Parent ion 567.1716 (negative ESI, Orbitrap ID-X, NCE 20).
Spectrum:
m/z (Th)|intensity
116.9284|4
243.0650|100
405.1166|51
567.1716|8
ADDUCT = [M-H]-
FORMULA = C26H32O14
FRAGMENTS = 405.1166 C20H21O9-, 243.0650 C14H11O4-
NP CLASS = Shikimates and Phenylpropanoids / Stilbenoids
NAME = Mulberroside A
SMILES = C(O)C1OC(Oc2cc(O)cc(C=Cc3ccc(OC4OC(CO)C(O)C(O)C4O)cc3O)c2)C(O)C(O)C1O
MAIN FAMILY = Moraceae
